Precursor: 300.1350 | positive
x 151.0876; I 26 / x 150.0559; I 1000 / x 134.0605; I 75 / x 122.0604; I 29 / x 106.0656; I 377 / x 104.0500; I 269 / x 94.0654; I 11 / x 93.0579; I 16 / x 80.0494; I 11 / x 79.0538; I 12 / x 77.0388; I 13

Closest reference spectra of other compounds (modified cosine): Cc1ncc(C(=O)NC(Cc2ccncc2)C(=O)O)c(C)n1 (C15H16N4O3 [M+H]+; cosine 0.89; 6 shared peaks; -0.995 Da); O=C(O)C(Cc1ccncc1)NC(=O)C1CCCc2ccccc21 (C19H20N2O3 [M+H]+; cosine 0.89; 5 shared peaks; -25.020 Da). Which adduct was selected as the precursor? [M+H]+. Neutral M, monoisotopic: 299.1270. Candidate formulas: C11H20F3N3OS (-0.6 ppm), C16H17N3O3 (+2.4 ppm), C16H17F4N (-6.6 ppm); 31 CHNOPSFCl formulas within 10 ppm. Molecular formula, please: C16H17N3O3. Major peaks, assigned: 150.0559 C8H8NO2+; 106.0656 C7H8N+; 104.0500 C7H6N+. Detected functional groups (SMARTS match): carboxylic acid; amide; pyridine. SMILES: N(C(=O)c1cc(CC)ccn1)C(Cc1ccncc1)C(=O)O. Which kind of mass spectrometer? Bruker timsTOF Pro 2. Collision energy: 40 eV. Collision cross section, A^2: 176.5.
